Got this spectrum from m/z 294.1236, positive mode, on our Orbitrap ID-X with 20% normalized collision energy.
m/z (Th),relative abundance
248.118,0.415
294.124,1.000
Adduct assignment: [M+H]+
Predicted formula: C17H15N3O2
Annotation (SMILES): C(=O)(O)C(Cc1ccccc1)Nc1ncnc2ccccc12
